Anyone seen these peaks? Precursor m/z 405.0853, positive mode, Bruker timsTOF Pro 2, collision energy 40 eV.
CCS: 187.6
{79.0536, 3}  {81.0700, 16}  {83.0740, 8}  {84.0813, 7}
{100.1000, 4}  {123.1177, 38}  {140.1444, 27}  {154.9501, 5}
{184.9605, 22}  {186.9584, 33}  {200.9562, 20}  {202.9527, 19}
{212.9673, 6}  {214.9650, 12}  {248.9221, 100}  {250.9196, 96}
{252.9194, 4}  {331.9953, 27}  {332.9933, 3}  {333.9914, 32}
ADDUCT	[M+H]+
NEUTRAL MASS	404.0769
FORMULA	C16H25BrN2O3S
SMILES	COc1cc(S(=O)(=O)NC2CC(C)(C)NC(C)(C)C2)ccc1Br
